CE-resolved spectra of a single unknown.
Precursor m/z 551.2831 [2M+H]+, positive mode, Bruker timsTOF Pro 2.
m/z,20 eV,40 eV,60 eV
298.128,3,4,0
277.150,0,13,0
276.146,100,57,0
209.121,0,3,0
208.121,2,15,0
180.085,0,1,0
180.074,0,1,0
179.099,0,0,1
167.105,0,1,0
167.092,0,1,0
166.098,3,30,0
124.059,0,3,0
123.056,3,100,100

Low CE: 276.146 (C13H18N5O2+) most intense. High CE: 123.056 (C6H7N2O+) most intense.
1. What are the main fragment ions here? 276.146 C13H18N5O2+; 208.121 C9H14N5O+; 166.098 C8H12N3O+; 123.056 C6H7N2O+
2. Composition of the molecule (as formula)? C13H17N5O2
3. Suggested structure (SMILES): O=C(c1nn(C)cc1C)N(C)Cc1noc(C2CC2)n1
